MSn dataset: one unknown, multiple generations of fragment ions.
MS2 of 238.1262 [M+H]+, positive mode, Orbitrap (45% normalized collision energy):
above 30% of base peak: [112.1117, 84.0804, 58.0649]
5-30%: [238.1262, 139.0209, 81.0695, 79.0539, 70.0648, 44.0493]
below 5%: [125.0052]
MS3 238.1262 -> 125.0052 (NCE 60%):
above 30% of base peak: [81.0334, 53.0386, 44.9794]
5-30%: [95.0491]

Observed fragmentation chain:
C13H20NOS+ -(C7H15N)-> C6H5OS+
{"formula": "C13H19NOS", "smiles": "CN1CCCC1CCSc1ccc(O)cc1"}
